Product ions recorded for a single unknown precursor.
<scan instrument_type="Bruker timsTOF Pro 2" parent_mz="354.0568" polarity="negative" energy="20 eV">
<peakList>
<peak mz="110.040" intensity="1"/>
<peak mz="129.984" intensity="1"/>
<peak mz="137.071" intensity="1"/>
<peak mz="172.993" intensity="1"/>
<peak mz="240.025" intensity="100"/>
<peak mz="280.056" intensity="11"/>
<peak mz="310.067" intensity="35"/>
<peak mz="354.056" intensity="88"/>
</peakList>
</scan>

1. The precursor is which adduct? [M-H]-
2. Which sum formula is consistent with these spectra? C14H14FN3O5S
3. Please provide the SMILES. O=C(O)c1cc(NS(=O)(=O)c2cnn(C3CCOC3)c2)ccc1F
